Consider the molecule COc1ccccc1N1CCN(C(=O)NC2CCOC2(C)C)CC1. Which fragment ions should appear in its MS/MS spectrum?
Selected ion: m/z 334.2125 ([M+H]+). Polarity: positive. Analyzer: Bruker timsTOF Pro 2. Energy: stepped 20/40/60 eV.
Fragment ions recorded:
> 30 %: 193.1344
5–30 %: 150.0920 120.0451 121.0525 334.2131 118.0658 219.1134
≤ 5 %: 134.0604 136.0760 191.1179 148.0764 135.0682 190.1102 133.0528
